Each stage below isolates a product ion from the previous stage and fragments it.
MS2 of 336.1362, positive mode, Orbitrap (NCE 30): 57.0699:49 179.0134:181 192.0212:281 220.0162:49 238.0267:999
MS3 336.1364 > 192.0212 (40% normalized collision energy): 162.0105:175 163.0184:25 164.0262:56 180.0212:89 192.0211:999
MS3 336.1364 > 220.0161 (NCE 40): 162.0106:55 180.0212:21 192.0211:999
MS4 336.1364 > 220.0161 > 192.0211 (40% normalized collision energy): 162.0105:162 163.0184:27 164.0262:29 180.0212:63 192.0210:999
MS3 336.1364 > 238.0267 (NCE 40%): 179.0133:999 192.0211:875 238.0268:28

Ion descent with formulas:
C18H23ClNO3+ -(C8H16O2)-> C10H7ClNO+
C18H23ClNO3+ -(C7H16O)-> C11H7ClNO2+ -(CO)-> C10H7ClNO+
C18H23ClNO3+ -(C7H14)-> C11H9ClNO3+
adduct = [M+H]+
formula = C18H22ClNO3
smiles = CCCCCC(C)OC(=O)COc1ccc(Cl)c2cccnc12
name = Cloquintocet-mexyl
